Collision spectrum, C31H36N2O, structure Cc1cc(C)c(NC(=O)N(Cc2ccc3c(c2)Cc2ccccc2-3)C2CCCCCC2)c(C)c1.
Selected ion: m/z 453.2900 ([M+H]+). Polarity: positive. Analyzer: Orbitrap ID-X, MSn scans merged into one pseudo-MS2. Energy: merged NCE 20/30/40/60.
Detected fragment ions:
strong (>30%): 178.0779 [C14H10+] 179.0857 [C14H11+]
medium (5-30%): 55.0543 [C4H7+] 97.1012 [C7H13+] 126.1277 [C8H16N+] 152.0622 [C12H8+] 177.0702 [C14H9+]
weak (<5%): 74.0152 [C6H2+] 98.0152 126.0465 176.0624 [C14H8+] 453.2909 [C31H37N2O+]
